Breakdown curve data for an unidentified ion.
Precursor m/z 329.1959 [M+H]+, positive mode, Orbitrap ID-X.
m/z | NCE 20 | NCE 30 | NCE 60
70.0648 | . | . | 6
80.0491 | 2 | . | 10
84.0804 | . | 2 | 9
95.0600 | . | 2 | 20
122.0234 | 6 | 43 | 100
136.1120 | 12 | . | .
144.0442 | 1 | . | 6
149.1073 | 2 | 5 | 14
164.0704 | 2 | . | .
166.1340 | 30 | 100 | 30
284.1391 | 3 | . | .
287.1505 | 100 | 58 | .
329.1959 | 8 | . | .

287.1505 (C15H19N4O2+) is most intense at low collision energy but is overtaken by 122.0234 (C6H4NO2+) at high collision energy.
Question: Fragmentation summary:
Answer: 287.1505 C15H19N4O2+; 166.1340 C9H16N3+; 149.1073 C9H13N2+; 136.1120 C9H14N+; 122.0234 C6H4NO2+; 95.0600 C5H7N2+
Question: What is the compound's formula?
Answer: C18H24N4O2
Question: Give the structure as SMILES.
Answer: CC(C)Oc1ccc(C(=O)N2CCCC(c3cnn(C)c3)C2)cn1
